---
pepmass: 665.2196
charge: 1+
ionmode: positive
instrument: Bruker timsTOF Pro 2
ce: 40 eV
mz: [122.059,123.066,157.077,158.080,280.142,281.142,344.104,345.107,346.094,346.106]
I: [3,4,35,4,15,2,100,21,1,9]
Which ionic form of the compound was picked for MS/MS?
[2M+Na]+
Candidate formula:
C15H19N3O3S
Key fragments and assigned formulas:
344.104 C15H19N3NaO3S+
Which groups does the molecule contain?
amide, sulfone, benzene ring, pyrazole
Which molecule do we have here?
N,N-dimethyl-2-{[4-(1H-pyrazol-1-yl)phenyl]methanesulfonyl}propanamide
Structural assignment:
CC(C(=O)N(C)C)S(=O)(=O)Cc1ccc(-n2cccn2)cc1
